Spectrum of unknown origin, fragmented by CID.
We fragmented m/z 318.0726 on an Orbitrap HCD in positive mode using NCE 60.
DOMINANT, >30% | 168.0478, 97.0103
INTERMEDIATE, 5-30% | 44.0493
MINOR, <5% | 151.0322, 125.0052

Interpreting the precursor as [M+H]+ gives M = 318.0726 - 1.0073, i.e. 317.0653 Da.
Within 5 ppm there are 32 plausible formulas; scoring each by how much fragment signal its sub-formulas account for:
C14H17ClFNO2S +0.2 ppm, 100%
C15H15N3OS2 -1.0 ppm, 100%
C12H13F2N3O3S +2.4 ppm, 100%
C12H16FN3O2S2 -4.6 ppm, 100%
Rather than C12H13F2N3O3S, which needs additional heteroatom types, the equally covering C15H15N3OS2 is selected (-1.0 ppm, RDBE 10).
Explaining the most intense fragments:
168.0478 C8H10NOS+, loss of C7H6N2S
151.0322 C7H7N2S+, loss of C8H9NOS
97.0103 C5H5S+, loss of C10H11N3OS
44.0493 C2H6N+, loss of C13H10N2OS2
Fragments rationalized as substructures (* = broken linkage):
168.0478 *CCNC(=O)Cc1cccs1
151.0322 *n1ccc(-c2ccsc2)n1
97.0103 *Cc1cccs1
We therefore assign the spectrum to O=C(Cc1cccs1)NCCn1ccc(-c2ccsc2)n1, a compound of formula C15H15N3OS2.
